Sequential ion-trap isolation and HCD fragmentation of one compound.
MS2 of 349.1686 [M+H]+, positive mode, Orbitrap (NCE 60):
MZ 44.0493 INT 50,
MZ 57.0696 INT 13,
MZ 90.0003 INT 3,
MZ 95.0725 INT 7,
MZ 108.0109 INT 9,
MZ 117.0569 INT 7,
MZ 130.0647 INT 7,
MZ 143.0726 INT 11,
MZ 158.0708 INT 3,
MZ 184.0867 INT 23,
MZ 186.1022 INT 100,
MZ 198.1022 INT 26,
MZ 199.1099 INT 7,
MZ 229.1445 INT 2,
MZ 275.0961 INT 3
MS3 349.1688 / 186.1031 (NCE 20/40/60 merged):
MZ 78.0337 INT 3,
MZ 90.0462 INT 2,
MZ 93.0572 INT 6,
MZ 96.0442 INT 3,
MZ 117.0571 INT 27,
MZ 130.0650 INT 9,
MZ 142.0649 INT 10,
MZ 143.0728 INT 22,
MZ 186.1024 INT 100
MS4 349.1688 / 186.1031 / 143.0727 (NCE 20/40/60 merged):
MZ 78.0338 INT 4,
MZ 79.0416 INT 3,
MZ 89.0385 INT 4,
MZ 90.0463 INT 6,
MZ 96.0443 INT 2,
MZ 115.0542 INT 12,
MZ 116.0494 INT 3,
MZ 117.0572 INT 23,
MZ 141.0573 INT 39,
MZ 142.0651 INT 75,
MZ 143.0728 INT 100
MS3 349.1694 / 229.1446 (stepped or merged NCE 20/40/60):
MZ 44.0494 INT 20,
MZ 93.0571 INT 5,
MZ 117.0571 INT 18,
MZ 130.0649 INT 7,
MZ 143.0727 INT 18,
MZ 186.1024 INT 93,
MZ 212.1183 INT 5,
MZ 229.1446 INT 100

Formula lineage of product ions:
C17H25N4O2S+, minus C6H13NO2S gives C11H12N3+, minus CH3N2 gives C10H9N+
C17H25N4O2S+, minus C4H8O2S gives C13H17N4+
formula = C17H24N4O2S
smiles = CCCCS(=O)(=O)NCCn1nc(-c2ccccn2)cc1C1CC1
